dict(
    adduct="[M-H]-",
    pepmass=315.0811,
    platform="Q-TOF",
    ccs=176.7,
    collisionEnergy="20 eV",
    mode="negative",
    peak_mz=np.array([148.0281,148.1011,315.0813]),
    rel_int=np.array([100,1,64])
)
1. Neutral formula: C16H16N2O3S
2. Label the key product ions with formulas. 148.0281 C7H4N2O2-
3. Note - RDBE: 10
4. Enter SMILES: COc1ccc(CNc2ccc3oc(=O)[nH]c3c2)cc1SC
